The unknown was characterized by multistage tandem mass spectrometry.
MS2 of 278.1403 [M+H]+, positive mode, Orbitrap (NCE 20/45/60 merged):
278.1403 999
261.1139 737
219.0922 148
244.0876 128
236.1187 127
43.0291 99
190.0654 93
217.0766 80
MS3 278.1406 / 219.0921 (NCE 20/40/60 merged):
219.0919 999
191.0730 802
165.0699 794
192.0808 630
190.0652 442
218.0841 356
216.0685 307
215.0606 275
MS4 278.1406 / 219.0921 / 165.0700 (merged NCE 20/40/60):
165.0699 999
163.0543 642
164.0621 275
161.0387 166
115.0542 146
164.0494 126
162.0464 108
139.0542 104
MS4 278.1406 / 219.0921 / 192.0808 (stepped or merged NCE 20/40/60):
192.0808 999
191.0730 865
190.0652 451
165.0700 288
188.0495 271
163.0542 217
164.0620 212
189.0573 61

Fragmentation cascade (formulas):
C16H16N5+, minus CH5N3 gives C15H11N2+, minus C2H2N2 gives C13H9+
C16H16N5+, minus CH5N3 gives C15H11N2+, minus CHN gives C14H10N+
Formula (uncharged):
C16H15N5
What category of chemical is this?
Organoheterocyclic compounds > Indoles and derivatives > Indoles
Deduced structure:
N=C(N)c1ccc(-c2cc3ccc(C(=N)N)cc3[nH]2)cc1
What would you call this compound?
dapi
